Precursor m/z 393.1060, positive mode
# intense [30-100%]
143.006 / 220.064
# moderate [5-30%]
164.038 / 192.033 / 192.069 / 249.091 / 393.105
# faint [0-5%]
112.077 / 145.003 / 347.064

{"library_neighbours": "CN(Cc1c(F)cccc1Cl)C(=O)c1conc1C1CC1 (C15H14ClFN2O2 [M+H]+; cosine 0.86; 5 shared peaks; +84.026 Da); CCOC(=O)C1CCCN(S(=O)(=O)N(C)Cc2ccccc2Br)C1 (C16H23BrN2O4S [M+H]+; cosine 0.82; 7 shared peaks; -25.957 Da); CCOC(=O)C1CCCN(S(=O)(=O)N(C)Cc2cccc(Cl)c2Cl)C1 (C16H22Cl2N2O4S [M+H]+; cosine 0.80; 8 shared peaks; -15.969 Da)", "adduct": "[M+H]+", "candidate_formulas": "C11H22F2N4O5S2 (-3.2 ppm), C16H22ClFN2O4S (+3.7 ppm), C13H20N4O8S (-3.7 ppm), C18H13FN8S (+4.9 ppm), C12H21FO13 (+5.4 ppm); 187 CHNOPSFCl formulas within 10 ppm", "formula": "C16H22ClFN2O4S", "smiles": "CCOC(=O)C1CCCN(S(=O)(=O)N(C)Cc2c(F)cccc2Cl)C1", "name": "ethyl 1-{[(2-chloro-6-fluorophenyl)methyl](methyl)sulfamoyl}piperidine-3-carboxylate", "instrument": "Bruker timsTOF Pro 2", "collision_energy": "20 eV"}
